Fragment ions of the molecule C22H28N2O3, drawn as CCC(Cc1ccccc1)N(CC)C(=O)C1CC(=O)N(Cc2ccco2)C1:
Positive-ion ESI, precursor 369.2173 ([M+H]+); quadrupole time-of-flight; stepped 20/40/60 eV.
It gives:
# m/z | I | ion
81.0336 | 1.000 | C5H5O+
91.0546 | 0.275 | C7H7+
112.0397 | 0.023 | C5H6NO2+
133.1017 | 0.021 | C10H13+
140.0713 | 0.119 | C7H10NO2+
169.0978 | 0.094 | C8H13N2O2+
272.1643 | 0.062 | C17H22NO2+
301.1915 | 0.366 | C18H25N2O2+
369.2173 | 0.052 | C22H29N2O3+
CCS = 185.2
